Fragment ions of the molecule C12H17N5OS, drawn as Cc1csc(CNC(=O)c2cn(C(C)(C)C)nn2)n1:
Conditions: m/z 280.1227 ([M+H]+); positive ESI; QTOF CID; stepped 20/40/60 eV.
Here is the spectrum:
112.022,100 C5H6NS+
224.060,38 C8H10N5OS+
280.123,14 C12H18N5OS+
72.003,13
151.033,8
70.996,7
196.054,5
139.033,5 C6H7N2S+
85.011,4
169.043,4
167.028,3
141.049,2
68.050,2
